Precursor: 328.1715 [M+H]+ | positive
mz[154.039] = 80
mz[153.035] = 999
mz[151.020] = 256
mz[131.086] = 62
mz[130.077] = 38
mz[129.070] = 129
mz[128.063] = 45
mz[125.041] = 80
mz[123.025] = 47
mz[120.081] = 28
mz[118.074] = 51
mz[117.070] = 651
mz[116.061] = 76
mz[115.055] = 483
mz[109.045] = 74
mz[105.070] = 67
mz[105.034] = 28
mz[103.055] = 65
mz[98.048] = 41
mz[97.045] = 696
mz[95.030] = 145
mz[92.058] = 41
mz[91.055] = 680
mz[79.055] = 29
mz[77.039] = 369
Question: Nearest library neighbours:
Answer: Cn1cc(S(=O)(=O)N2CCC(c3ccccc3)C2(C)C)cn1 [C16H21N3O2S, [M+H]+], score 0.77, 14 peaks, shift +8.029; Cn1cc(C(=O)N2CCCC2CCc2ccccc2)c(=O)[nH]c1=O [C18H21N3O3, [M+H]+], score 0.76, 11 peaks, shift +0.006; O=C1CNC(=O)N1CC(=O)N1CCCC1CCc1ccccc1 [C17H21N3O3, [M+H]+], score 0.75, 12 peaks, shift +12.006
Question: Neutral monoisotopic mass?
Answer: 327.1635
Question: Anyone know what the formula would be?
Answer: C20H22FNO2
Question: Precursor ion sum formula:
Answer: C20H23FNO2+
Question: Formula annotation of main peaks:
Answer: 153.035 C8H6FO2+; 151.020 C8H4FO2+; 117.070 C9H9+; 97.045 C6H6F+; 91.055 C7H7+
Question: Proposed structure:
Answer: CC1(C)CC(c2ccccc2)CN1Cc1ccc(F)cc1C(=O)O
Question: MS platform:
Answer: Bruker timsTOF Pro 2
Question: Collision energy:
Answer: 60 eV
Question: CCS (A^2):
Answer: 175.5
